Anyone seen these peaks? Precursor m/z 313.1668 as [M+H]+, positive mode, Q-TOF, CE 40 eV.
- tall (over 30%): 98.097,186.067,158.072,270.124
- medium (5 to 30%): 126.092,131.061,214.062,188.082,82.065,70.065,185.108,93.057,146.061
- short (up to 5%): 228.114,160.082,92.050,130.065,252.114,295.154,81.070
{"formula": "C17H20N4O2", "smiles": "CC1NCCCC1C(=O)Nc1ccc(Oc2cnccn2)cc1", "name": "2-methyl-N-[4-(pyrazin-2-yloxy)phenyl]piperidine-3-carboxamide"}
